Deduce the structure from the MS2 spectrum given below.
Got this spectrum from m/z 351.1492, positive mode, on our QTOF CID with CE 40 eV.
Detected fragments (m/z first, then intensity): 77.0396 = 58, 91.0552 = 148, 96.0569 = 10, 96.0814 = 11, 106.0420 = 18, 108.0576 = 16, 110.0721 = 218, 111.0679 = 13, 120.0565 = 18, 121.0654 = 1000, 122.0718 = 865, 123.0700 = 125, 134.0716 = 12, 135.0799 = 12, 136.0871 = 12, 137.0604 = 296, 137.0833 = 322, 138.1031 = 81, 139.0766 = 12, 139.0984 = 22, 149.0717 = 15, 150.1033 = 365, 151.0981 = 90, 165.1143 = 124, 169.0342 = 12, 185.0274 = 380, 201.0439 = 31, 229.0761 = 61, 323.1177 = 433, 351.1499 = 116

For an [M+H]+ ion, the uncharged species has mass 351.1492 - 1.0073 = 350.1419 Da.
Only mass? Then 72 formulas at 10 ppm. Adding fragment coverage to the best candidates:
C13H23FN4O4S -1.4 ppm, 100%
C16H22N4O3S +1.9 ppm, 99%
C11H17F3N8O2 -2.1 ppm, 100%
C21H19FN2O2 -3.2 ppm, 100%
C12H21F2N6O2P -3.6 ppm, 100%
Candidates C16H22N4O3S and C11H17F3N8O2 explain the spectrum equally; C16H22N4O3S is correct (+1.9 ppm, RDBE 8).
Fragments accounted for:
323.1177 C14H19N4O3S+, loss of ethylene (C2H4)
185.0274 C8H9O3S+, loss of C8H14N4
150.1033 C8H12N3+, loss of C8H11NO3S
122.0718 C6H8N3+, loss of C10H15NO3S
121.0654 C8H9O+, loss of C8H14N4O2S
So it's c1cc(S(=O)(=O)NCc2nnc(C3CCC3)n2C)c(C)cc1OC, which fits C16H22N4O3S.
Isomers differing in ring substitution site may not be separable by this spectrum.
